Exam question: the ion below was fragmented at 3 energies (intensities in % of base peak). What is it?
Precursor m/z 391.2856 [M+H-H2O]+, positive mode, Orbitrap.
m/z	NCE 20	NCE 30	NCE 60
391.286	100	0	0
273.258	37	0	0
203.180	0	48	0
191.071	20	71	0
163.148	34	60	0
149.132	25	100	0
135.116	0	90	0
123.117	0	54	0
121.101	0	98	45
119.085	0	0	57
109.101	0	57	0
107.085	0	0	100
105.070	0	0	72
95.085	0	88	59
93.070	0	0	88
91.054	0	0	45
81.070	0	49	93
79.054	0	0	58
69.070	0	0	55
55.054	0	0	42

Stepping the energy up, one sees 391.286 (C24H39O4+) lose its lead to 107.085 (C8H11+).
FRAGMENTS: 273.258 C20H33+, 203.180 C15H23+, 163.148 C12H19+, 149.132 C11H17+, 135.116 C10H15+, 123.117 C9H15+, 121.101 C9H13+, 119.085 C9H11+
FORMULA: C24H40O5
SMILES: C=C1CCC2C(C)(C)C(O)CCC2(C)C1CCC(C)CCOC(=O)CCC(=O)O
